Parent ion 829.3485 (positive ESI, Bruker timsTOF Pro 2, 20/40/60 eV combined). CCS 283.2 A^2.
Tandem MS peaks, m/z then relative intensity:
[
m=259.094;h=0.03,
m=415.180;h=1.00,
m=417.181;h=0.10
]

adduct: [2M+H]+
formula: C21H26N4O3S
precursor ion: C42H53N8O6S2+
fragments: 415.180 C21H27N4O3S+
